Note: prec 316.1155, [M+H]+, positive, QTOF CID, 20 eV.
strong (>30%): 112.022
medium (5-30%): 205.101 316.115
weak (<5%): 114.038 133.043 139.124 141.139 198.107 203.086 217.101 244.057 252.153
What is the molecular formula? C13H21N3O2S2
Structural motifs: tertiary amine, sulfonamide, piperazine, thiazole
Inferred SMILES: Cc1ncc(CN2CCN(S(=O)(=O)CC3CC3)CC2)s1
